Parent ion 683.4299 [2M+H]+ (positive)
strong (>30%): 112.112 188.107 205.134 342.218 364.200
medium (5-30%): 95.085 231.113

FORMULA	C20H27N3O2
SMILES	O=C(NCc1cccc(NC(=O)C2CCC2)c1)NCC1CC=CCC1
INSTRUMENT	Bruker timsTOF Pro 2
COLLISION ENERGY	40 eV
CCS	262.0
